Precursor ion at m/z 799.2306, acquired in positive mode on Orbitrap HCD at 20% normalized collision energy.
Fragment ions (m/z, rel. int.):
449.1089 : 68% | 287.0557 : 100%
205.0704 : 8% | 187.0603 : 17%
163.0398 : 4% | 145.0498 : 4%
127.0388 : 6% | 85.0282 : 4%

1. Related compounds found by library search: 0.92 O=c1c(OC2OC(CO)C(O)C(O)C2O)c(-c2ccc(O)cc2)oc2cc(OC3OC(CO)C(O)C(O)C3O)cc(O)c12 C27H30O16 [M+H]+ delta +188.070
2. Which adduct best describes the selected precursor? [M+H]+
3. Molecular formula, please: C35H42O21
4. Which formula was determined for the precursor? C35H43O21+
5. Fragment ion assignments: 449.1089 C21H21O11+, 287.0557 C15H11O6+, 205.0704 C8H13O6+, 187.0603 C8H11O5+, 145.0498 C6H9O4+, 127.0388 C6H7O3+, 85.0282 C4H5O2+
6. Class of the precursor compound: Flavonoid glycosides
7. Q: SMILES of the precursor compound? CC(=O)OCC1OC(Oc2c(-c3ccc(O)cc3)oc3cc(OC4OC(CO)C(O)C(O)C4O)cc(O)c3c2=O)C(OC2OC(C)C(O)C(O)C2O)C(O)C1O
